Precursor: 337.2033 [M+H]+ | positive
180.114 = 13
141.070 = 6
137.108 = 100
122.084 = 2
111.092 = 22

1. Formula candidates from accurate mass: C12H26ClFN8 (+2.2 ppm), C20H24N4O (+3.0 ppm), C15H30FN2O3P (-5.3 ppm); 24 CHNOPSFCl formulas within 10 ppm
2. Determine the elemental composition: C20H24N4O
3. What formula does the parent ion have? C20H25N4O+
4. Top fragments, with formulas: 180.114 C9H14N3O+; 141.070 C11H9+; 137.108 C8H13N2+; 111.092 C6H11N2+
5. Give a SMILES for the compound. Cc1nn(C)c(C)c1C(C)NC(=O)NCc1cccc2ccccc12
6. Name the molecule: 1-[(naphthalen-1-yl)methyl]-3-[1-(1,3,5-trimethyl-1H-pyrazol-4-yl)ethyl]urea
7. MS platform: Bruker timsTOF Pro 2
8. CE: 40 eV
9. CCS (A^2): 177.2
